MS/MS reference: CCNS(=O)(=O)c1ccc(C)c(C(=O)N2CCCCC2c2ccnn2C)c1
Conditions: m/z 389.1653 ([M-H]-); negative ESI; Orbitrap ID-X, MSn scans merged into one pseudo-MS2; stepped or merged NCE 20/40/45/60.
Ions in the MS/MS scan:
mz:54.0344 int:3 <C3H4N->
mz:63.9623 int:54 <O2S->
mz:64.9700 int:29 <HO2S->
mz:81.0453 int:5 <C4H5N2->
mz:107.0046 int:2 <C2H5NO2S->
mz:108.0121 int:42 <C2H6NO2S->
mz:154.0093 int:4 <C7H6O2S->
mz:190.0984 int:3 <C10H12N3O->
mz:198.0592 int:13 <C9H12NO2S->
mz:307.1120 int:4 <C15H19N2O3S->
mz:387.1500 int:3
mz:389.1654 int:100 <C19H25N4O3S->
